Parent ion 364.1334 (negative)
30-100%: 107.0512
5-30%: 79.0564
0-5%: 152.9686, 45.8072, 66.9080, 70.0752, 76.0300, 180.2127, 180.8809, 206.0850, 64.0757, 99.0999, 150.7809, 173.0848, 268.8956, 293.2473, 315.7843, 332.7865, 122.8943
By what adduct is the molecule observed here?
[M+HCOO]-
Theoretical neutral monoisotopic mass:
319.1354
What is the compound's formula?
C16H21N3O2S
Substance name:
3-[(4-methyl-1,3-thiazol-2-yl)methyl]-1-[1-(4-methylphenoxy)propan-2-yl]urea
Translate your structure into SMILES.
Cc1ccc(OCC(C)NC(=O)NCc2nc(C)cs2)cc1
Instrument:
Bruker timsTOF Pro 2
Collision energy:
40 eV
CCS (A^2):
197.3
